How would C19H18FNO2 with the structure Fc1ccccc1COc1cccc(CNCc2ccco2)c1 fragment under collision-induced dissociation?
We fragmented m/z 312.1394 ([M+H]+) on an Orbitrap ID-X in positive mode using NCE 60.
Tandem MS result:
53.0383 16
81.0331 100
109.0443 11
